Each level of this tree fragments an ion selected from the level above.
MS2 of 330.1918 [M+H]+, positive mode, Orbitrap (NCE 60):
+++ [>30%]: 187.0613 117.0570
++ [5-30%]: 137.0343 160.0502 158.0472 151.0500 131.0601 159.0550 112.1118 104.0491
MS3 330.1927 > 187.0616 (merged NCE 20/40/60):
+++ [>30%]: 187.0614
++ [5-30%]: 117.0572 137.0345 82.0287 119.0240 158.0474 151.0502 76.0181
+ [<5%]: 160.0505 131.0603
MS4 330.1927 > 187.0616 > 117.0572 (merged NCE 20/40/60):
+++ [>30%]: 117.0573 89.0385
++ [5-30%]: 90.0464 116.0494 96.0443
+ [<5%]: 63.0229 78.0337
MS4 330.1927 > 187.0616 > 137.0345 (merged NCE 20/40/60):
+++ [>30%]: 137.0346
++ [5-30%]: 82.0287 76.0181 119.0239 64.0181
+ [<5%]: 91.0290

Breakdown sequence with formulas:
C17H24N5O2+ -(C8H17NO)-> C9H7N4O+ -(CN3O)-> C8H7N+
Proposed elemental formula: C17H23N5O2
Suggested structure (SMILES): C1CN(C(=O)Nc2ccc(-n3cccn3)nc2)CCC1(C)COC
